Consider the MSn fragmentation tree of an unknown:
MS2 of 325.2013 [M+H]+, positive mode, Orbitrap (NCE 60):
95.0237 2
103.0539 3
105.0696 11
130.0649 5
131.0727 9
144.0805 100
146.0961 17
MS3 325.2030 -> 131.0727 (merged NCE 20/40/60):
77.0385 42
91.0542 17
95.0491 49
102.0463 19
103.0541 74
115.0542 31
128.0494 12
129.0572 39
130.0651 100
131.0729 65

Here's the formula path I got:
C19H25N4O+ -(C10H16N3O)-> C9H9N+
Formula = C19H24N4O
Smiles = CN1Cc2ccccc2C(NC(=O)c2ccnn2C2CCCC2)C1
